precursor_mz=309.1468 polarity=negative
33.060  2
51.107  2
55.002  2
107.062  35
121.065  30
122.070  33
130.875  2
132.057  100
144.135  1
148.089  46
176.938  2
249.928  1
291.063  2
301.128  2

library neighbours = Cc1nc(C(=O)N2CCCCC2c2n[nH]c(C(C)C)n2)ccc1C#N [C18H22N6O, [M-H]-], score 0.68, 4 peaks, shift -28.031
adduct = [M-H]-
formula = C16H18N6O
precursor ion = C16H17N6O-
fragments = 148.089 C8H10N3-, 132.057 C7H6N3-, 107.062 C6H7N2-
smiles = Cc1nc(C2CCCCN2C(=O)c2ccc(C#N)c(C)n2)n[nH]1
instrument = Bruker timsTOF Pro 2
collision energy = 60 eV
ccs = 184.6
